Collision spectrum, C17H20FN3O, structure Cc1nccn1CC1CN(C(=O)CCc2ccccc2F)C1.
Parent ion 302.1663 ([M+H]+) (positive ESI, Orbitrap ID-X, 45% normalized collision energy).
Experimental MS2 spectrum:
70.0649 100
123.0915 70
123.0602 62
83.0602 28
152.1180 19
302.1662 18
109.0446 17
95.0602 14
135.0915 10
82.0649 7
103.0540 7
94.0649 7
153.1021 6
41.0386 2
244.0990 2
